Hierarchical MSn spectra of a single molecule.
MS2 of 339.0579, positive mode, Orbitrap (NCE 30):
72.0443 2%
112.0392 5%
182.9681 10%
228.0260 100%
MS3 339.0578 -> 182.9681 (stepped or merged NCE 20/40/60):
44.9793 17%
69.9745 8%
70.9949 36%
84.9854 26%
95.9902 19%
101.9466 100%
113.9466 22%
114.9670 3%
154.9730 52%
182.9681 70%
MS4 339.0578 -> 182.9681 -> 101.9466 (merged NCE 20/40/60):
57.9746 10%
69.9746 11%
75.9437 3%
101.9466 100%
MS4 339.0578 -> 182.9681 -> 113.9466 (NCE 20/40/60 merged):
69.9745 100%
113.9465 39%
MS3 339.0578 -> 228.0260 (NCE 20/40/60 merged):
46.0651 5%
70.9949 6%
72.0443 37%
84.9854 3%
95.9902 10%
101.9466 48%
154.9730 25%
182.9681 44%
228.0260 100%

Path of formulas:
C13H15N4O3S2+ -(C7H12N2O2)-> C6H3N2OS2+
C13H15N4O3S2+ -(C5H5NO2)-> C8H10N3OS2+
{"adduct": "[M+H]+", "formula": "C13H14N4O3S2", "smiles": "Cc1nc(NC(=S)NC(=O)c2ccco2)sc1C(=O)N(C)C"}
